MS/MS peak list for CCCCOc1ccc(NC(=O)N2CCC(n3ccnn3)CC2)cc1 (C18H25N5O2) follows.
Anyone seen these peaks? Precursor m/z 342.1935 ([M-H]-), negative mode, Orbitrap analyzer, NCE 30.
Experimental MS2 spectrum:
• 68.025 0.491 (C2H2N3-)
• 123.092 0.151 (C7H11N2-)
• 134.024 0.102 (C7H4NO2-)
• 190.086 0.040 (C11H12NO2-)
• 216.090 0.038
• 241.108 0.052 (C13H13N4O-)
• 285.122 1.000 (C14H15N5O2-)
• 342.192 0.275 (C18H24N5O2-)
